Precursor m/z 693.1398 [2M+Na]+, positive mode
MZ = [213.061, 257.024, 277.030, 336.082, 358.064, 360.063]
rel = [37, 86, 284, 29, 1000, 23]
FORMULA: C15H14FN3O3S
RDBE: 10
SMILES: O=S(=O)(c1cn(C)cn1)N(Cc1ccco1)c1ccccc1F
NAME: N-(2-fluorophenyl)-N-[(furan-2-yl)methyl]-1-methyl-1H-imidazole-4-sulfonamide
INSTRUMENT: Bruker timsTOF Pro 2
COLLISION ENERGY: 20/40/60 eV combined
CCS: 243.6
